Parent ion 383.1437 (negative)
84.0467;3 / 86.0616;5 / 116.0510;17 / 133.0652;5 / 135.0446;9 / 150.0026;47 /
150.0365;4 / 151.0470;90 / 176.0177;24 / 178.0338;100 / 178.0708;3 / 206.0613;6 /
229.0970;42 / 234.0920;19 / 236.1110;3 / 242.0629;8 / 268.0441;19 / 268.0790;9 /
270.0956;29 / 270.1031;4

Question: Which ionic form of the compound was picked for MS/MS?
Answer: [M-H]-
Question: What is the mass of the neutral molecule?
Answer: 384.1508
Question: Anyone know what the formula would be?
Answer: C21H24N2O3S
Question: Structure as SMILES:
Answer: Cc1ccc(C(=O)Nc2sc3c(c2C(=O)N2CCOCC2)CCCC3)cc1
Question: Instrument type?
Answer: Bruker timsTOF Pro 2
Question: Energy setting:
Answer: 60 eV
Question: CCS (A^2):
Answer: 197.1
